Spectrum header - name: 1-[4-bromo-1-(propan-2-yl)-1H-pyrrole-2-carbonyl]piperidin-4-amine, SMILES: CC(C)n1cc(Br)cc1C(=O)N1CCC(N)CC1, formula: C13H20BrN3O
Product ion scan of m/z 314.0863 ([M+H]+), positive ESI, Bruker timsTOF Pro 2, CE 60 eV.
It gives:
over 30%	143.945 / 171.940
5 to 30%	92.934 / 116.934
